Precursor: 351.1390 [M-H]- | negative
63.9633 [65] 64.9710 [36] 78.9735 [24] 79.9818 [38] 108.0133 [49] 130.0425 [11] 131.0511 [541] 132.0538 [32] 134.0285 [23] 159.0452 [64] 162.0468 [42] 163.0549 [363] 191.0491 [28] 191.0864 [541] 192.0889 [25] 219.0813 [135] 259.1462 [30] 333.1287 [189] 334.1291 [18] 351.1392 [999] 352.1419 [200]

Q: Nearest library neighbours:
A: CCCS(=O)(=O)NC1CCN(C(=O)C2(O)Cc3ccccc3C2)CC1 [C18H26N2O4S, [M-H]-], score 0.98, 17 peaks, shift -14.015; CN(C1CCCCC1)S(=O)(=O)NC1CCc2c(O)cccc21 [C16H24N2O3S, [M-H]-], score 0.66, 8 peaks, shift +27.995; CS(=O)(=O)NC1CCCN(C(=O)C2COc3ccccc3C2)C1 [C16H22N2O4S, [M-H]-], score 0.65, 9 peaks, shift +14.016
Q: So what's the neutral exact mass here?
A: 352.1457
Q: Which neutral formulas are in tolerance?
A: C17H24N2O4S (+1.7 ppm), C9H24Cl2F2N8 (-1.8 ppm), C15H27ClFN2O2P (-5.7 ppm), C17H21FN2O5 (+8.0 ppm), C14H25F5O2S (-9.3 ppm); 70 CHNOPSFCl formulas within 10 ppm
Q: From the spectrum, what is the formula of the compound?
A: C17H24N2O4S
Q: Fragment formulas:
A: 333.1287 C17H21N2O3S-; 163.0549 C5H11N2O2S-; 159.0452 C10H7O2-; 131.0511 C9H7O-; 63.9633 O2S-
Q: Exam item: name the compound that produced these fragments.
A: N-[1-(2-hydroxy-2,3-dihydro-1H-indene-2-carbonyl)piperidin-4-yl]ethane-1-sulfonamide
Q: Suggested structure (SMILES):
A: C1CN(C(=O)C2(O)Cc3ccccc3C2)CCC1NS(=O)(=O)CC
Q: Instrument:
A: Bruker timsTOF Pro 2
Q: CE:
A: stepped 20/40/60 eV
Q: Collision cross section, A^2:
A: 188.1
